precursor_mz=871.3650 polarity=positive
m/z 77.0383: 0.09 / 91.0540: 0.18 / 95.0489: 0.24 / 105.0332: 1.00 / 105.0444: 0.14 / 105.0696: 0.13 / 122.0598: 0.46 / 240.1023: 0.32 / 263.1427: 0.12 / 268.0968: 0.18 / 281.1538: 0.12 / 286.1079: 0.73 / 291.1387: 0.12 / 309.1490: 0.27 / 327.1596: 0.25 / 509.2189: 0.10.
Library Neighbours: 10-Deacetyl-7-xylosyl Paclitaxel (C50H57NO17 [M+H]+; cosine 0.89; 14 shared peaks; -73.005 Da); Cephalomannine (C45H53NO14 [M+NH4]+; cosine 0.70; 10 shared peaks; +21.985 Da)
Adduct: [M+NH4]+
Formula: C47H51NO14
Fragments: 286.1079 C16H16NO4+, 122.0598 C7H8NO+, 105.0332 C7H5O+
Diagnostic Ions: 105.0332 = benzoyl; 91.0540 = benzyl/tropylium; 77.0383 = phenyl
Groups: ester; amide; ketone; alcohol; benzene ring
Smiles: CC(=O)OC1C(=O)C2(C)C(O)CC3OCC3(OC(C)=O)C2C(OC(=O)c2ccccc2)C2(O)CC(OC(=O)C(O)C(NC(=O)c3ccccc3)c3ccccc3)C(C)=C1C2(C)C
Reported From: Taxus cuspidata, Taxus baccata, Taxus brevifolia, Taxus wallichiana, among others
Instrument: Orbitrap ID-X
Collision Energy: NCE 20/30/60 merged
